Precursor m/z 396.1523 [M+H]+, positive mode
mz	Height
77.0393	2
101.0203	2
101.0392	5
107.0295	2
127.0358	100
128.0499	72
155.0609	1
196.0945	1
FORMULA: C22H19F2N3O2
FRAGMENTS: 128.0499 C9H6N+, 127.0358 C7H5F2+
SMILES: O=C(NC1CCCN(Cc2ccc(F)cc2F)C1=O)c1nccc2ccccc12
INSTRUMENT: Bruker timsTOF Pro 2
COLLISION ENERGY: 60 eV
CCS: 193.2
